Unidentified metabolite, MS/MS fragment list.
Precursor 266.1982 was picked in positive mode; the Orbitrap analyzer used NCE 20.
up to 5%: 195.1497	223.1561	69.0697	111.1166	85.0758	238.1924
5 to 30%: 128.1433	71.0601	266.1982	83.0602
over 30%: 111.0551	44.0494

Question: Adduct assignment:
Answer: [M+H]+
Question: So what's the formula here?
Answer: C13H23N5O
Question: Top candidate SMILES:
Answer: NCCn1cc(C(=O)NCCC2CCCCC2)nn1
Question: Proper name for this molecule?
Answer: 1-(2-aminoethyl)-N-(2-cyclohexylethyl)-1H-1,2,3-triazole-4-carboxamide
